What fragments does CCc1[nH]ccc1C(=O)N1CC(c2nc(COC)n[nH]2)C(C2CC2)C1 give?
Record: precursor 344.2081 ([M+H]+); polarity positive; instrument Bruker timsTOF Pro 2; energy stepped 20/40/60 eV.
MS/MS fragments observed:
mz,intensity,formula
94.066,12,C6H8N+
107.037,7,
122.061,100,C7H8NO+
162.103,6,C9H12N3+
163.124,5,C10H15N2+
191.130,4,C10H15N4+
223.157,93,C11H19N4O+
344.209,13,C18H26N5O2+
CCS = 183.6
